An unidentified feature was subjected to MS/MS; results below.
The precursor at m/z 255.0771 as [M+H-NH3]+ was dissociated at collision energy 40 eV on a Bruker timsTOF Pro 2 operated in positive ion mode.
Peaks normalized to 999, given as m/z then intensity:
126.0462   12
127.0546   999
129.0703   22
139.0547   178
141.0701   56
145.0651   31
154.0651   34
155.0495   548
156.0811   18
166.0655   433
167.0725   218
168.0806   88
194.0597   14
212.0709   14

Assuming [M+H-NH3]+, subtracting the adduct gives 255.0771 + 16.0193 = 271.0964 Da for the neutral.
We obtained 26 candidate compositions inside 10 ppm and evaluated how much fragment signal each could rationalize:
C7H19ClN5O2P -0.4 ppm, 71%
C14H13N3O3 +2.5 ppm, 92%
C8H14N7O2P +6.3 ppm, 87%
C12H10FN7 -6.6 ppm, 74%
Discriminating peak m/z 168.0806: C14H13N3O3 explains as C12H10N+; C8H14N7O2P has no candidate.
With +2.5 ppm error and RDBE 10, C14H13N3O3 fits the fragments better than the alternatives.
Identify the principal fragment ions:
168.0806 C12H10N+, loss of C2HNO3
166.0655 C12H8N+, loss of C2H3NO3
155.0495 C11H7O+, loss of C3H4N2O2
139.0547 C11H7+, loss of C3H4N2O3
127.0546 C10H7+, loss of C4H4N2O3
Substructures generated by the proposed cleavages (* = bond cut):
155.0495 *C(=O)c1ccc2ccccc2c1
127.0546 *c1ccc2ccccc2c1
Result: 2-[(naphthalen-2-yl)formamido]propanediamide | C14H13N3O3 | NC(=O)C(NC(=O)c1ccc2ccccc2c1)C(N)=O
